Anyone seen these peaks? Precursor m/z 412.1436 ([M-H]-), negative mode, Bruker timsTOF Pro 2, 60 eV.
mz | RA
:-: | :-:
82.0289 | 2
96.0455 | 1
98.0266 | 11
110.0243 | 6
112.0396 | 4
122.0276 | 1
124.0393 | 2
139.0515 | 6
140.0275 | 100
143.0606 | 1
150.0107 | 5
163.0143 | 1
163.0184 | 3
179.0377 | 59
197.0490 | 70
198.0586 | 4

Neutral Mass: 413.1506
Formula: C22H24ClN3O3
Smiles: Cc1c(Cl)cccc1NC(=O)CNC(=O)C1CC(=O)N(CCc2ccccc2)C1
Name: N-(3-chloro-2-methylphenyl)-2-{[5-oxo-1-(2-phenylethyl)pyrrolidin-3-yl]formamido}acetamide
